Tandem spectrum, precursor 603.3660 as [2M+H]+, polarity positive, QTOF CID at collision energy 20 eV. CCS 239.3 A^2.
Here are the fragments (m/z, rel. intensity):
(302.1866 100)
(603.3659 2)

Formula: C17H23N3O2
Fragments: 302.1866 C17H24N3O2+
